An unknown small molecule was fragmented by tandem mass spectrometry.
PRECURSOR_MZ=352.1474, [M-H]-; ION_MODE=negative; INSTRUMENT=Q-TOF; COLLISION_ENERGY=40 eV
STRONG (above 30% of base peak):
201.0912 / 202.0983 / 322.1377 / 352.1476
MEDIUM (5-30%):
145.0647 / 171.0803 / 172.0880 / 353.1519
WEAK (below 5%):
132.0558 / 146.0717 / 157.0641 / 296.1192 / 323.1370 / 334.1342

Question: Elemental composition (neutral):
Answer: C20H20FN3O2
Question: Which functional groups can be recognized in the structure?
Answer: amide; benzene ring; imidazole; aryl fluoride
Question: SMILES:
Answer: O=C(CCc1ccc(F)cc1)Nc1ccc2[nH]c(C3CCCO3)nc2c1
